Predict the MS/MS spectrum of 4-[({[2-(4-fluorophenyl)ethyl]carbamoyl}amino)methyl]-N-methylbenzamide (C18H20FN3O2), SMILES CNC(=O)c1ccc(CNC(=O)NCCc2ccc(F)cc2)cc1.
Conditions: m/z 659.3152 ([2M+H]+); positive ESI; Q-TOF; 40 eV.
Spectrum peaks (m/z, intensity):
idx	Product m/z	Rel. Int.	annotation
1	123.061	0.24	C8H8F+
2	140.087	0.60	C8H11FN+
3	148.076	0.07	C9H10NO+
4	191.082	0.14	C10H11N2O2+
5	330.162	1.00	C18H21FN3O2+
